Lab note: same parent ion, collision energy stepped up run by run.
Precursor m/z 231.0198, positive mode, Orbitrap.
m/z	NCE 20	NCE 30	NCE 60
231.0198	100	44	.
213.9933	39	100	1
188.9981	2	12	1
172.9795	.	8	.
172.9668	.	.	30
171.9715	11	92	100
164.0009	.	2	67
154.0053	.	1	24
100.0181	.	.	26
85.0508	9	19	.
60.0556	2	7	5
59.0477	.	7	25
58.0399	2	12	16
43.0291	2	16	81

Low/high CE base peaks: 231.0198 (C8H9Cl2N4+) / 171.9715 (C7H4Cl2N+).
Adduct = [M+H]+
Formula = C8H8Cl2N4
Smiles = NC(N)=NN=Cc1c(Cl)cccc1Cl
Name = guanabenz
